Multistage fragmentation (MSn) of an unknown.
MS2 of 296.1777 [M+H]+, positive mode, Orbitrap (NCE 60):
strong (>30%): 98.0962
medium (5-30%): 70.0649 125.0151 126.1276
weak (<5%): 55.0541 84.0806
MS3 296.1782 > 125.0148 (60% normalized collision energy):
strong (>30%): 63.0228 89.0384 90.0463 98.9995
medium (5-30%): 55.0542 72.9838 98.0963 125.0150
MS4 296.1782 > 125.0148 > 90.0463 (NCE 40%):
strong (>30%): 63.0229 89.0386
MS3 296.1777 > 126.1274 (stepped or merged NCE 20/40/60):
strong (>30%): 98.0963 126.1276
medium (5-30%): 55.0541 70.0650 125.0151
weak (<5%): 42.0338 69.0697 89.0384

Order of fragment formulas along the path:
C17H27ClNO+ -(C10H21NO)-> C7H6Cl+ -(Cl)-> C7H6+
C17H27ClNO+ -(C9H11ClO)-> C8H16N+
Formula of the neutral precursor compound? C17H26ClNO
Connectivity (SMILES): Clc1ccc(CCCOCCCN2CCCCC2)cc1
Record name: Pitolisant
